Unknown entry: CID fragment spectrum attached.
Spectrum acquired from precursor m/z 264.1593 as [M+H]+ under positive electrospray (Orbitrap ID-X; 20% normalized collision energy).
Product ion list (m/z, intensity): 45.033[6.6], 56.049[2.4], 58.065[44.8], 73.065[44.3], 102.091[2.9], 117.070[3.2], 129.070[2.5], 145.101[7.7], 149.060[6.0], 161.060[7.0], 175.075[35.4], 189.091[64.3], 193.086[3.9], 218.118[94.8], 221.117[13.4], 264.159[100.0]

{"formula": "C15H21NO3", "smiles": "C(C)OC1CCNC(c2ccc(C(=O)OC)cc2)C1"}
